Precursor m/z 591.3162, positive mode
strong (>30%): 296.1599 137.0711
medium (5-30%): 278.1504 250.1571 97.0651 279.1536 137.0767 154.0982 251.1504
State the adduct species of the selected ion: [2M+H]+. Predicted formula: C14H21N3O4. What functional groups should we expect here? carboxylic acid, amide, pyrazole. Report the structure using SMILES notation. N(CC1(C(=O)O)CCOCC1)C(=O)c1cc(C(C)C)[nH]n1. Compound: 4-({[5-(propan-2-yl)-1H-pyrazol-3-yl]formamido}methyl)oxane-4-carboxylic acid. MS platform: Bruker timsTOF Pro 2. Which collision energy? stepped 20/40/60 eV. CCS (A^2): 252.6.
